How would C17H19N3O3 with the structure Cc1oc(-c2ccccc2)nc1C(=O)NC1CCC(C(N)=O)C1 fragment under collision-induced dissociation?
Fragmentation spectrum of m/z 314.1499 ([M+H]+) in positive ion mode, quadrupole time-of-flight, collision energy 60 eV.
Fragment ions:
[
77.038 (3) "C6H5+"
89.039 (14)
116.050 (100) "C8H6N+"
144.045 (25) "C9H6NO+"
158.061 (3) "C10H8NO+"
186.055 (4) "C11H8NO2+"
]
Collision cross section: 177.6
